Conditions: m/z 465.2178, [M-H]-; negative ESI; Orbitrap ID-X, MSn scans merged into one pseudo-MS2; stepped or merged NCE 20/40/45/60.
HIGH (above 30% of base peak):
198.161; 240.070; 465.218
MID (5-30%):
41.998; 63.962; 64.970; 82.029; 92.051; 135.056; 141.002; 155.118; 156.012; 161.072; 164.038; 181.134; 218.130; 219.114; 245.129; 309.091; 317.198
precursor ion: C22H33N4O5S-
fragments: 240.070 C11H14NO3S-, 198.161 C10H20N3O-, 155.118 C8H15N2O-, 92.051 C6H6N-, 63.962 O2S-
formula: C22H34N4O5S
groups: amide, tertiary amine, sulfonamide, benzene ring, piperazine
smiles: CCC(C)NC(=O)CN1CCN(C(=O)c2ccc(S(=O)(=O)NCC3CCCO3)cc2)CC1
